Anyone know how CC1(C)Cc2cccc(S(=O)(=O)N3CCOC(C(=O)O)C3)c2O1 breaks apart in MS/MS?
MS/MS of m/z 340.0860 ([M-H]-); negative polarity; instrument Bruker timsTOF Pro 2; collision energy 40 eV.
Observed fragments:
[87.0086, 0.09] C3H3O3-
[146.0731, 0.16] C10H10O-
[147.0817, 0.59] C10H11O-
[147.0893, 0.07]
[162.0693, 0.87]
[211.0431, 0.74] C10H11O3S-
[226.0564, 0.15] C10H12NO3S-
[252.0692, 1.00] C12H14NO3S-
[294.0809, 0.04] C14H16NO4S-
[296.0972, 0.93] C14H18NO4S-
[340.0845, 0.08] C15H18NO6S-
